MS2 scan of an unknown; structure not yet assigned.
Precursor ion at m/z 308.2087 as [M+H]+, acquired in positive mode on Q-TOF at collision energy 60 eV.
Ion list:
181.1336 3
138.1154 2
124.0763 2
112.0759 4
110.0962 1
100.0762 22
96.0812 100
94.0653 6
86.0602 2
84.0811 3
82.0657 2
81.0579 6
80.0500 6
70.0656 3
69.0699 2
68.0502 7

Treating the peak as [M+H]+ leaves a neutral of 308.2087 - 1.0073 = 307.2014 Da.
Accurate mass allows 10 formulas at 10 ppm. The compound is C15H25N5O2 (+1.9 ppm, 6 rings plus double bonds).
Product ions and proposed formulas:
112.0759 C6H10NO+, loss of C9H16N4O
100.0762 C5H10NO+, loss of C10H16N4O; methylene-morpholinium
96.0812 C6H10N+, loss of C9H16N4O2
94.0653 C6H8N+, loss of C9H18N4O2
81.0579 C5H7N+, loss of C10H19N4O2
80.0500 C5H6N+, loss of C10H20N4O2
68.0502 C4H6N+, loss of C11H20N4O2
The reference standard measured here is 2-[3-(3,5-dimethyl-1H-1,2,4-triazol-1-yl)piperidin-1-yl]-1-(morpholin-4-yl)ethan-1-one, C15H25N5O2, Cc1nc(C)n(C2CCCN(CC(=O)N3CCOCC3)C2)n1.
